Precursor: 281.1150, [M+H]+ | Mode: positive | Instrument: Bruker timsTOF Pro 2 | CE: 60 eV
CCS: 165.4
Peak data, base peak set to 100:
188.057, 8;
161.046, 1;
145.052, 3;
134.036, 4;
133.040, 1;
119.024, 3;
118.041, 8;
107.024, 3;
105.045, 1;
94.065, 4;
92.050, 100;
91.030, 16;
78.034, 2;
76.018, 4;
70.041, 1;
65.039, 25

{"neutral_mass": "280.1073", "precursor_ion": "C14H13N6O+", "fragments": "188.057 C8H6N5O+; 94.065 C6H8N+; 92.050 C6H6N+; 91.030 C5H3N2+; 76.018 C5H2N+", "formula": "C14H12N6O", "rdbe": "12", "groups": "amide; pyridine", "smiles": "Cc1cccc(C(=O)Nc2ccc(-n3cncn3)cn2)n1"}
